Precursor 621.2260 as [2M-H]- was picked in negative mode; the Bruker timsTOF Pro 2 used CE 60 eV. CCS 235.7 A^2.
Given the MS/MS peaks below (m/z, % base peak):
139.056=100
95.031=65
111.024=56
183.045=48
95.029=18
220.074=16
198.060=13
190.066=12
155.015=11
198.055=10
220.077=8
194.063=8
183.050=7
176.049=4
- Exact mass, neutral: 311.1169
- Calculated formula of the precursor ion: C30H35F2N2O10-
- Exercise: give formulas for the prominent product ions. 198.055 C12H8NO2-; 194.063 C10H9FNO2-; 95.029 C6H4F-
- The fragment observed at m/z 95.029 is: C6H4F-
- What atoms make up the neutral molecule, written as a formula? C15H18FNO5
- What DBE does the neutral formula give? 7
- Substructures: carboxylic acid; amide; benzene ring; morpholine; aryl fluoride
- Putative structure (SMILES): CCOc1c(F)cccc1C(=O)N1CCOC(CC(=O)O)C1
- Annotated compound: 2-[4-(2-ethoxy-3-fluorobenzoyl)morpholin-2-yl]acetic acid
